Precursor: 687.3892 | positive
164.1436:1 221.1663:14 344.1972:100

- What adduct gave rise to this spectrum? [2M+H]+
- Which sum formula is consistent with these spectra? C19H25N3O3
- Write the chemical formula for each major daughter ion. 344.1972 C19H26N3O3+; 221.1663 C13H21N2O+
- Groups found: amide, urea, benzene ring, furan
- Molecular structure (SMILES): Cc1ccccc1CC(C)(C)NC(=O)CNC(=O)NCc1ccco1
- Instrument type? Bruker timsTOF Pro 2
- CE: 20 eV
- Collision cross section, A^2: 257.4
